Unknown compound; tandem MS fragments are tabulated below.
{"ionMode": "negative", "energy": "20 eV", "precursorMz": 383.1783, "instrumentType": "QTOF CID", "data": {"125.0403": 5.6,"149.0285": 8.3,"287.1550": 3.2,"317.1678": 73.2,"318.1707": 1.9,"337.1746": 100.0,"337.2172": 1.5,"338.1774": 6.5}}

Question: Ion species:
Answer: [M+HCOO]-
Question: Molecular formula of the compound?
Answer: C18H24F2N2O2
Question: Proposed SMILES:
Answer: O=C(NCc1ccc(F)cc1F)C1CCOC1CC1CCNCC1
